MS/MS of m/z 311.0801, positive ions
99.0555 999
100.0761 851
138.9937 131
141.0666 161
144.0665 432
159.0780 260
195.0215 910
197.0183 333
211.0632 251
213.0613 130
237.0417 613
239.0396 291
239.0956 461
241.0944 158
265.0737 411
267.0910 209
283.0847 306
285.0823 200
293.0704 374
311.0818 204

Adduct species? [M+H]+. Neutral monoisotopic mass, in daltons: 310.0720. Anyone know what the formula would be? C14H15ClN2O4. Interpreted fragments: 237.0417 C11H10ClN2O2+, 100.0761 C5H10NO+, 99.0555 C4H7N2O+. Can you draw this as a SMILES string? CC(C(=O)O)C(=O)N1CCNC(=O)C1c1ccccc1Cl. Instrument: Bruker timsTOF Pro 2. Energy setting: 20 eV. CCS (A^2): 164.4.
